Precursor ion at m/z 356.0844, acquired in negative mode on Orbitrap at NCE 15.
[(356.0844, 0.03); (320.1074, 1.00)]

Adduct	[M+Cl]-
Formula	C15H19N3O3S
Precursor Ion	C15H19ClN3O3S-
Fragments	320.1074 C15H18N3O3S-
Smiles	NS(=O)(=O)CC1CCCN(C(=O)c2cc3ccccc3[nH]2)C1
